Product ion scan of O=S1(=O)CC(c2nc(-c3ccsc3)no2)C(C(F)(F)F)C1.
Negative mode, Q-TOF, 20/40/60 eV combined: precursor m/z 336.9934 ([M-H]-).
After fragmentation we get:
(63.9640,34) "O2S-" / (113.0029,65) / (113.0054,66) / (119.0241,52) / (144.0270,999) / (201.0120,372) / (249.0127,352) / (269.0170,256) / (270.0219,158) / (273.0302,141) "C11H8F3N2OS-"
